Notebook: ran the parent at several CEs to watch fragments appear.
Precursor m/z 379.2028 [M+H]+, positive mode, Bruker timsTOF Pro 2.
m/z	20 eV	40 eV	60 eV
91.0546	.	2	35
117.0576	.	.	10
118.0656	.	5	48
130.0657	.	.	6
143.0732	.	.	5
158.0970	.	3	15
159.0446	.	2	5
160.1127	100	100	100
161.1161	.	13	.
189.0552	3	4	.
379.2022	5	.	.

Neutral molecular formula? C23H26N2O3. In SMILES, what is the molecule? COCc1c(C(=O)N(C)Cc2ccccc2N2CCCC2)oc2ccccc12.
